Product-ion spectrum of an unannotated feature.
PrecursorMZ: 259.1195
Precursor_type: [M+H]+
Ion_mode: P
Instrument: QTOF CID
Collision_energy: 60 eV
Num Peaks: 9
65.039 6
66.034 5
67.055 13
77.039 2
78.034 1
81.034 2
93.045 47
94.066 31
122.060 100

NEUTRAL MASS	258.1117
FORMULA	C13H14N4O2
RDBE	9
GROUPS	amide; pyridine
SMILES	Cc1cc(C(=O)Nc2cccc(C(N)=O)n2)c(C)[nH]1
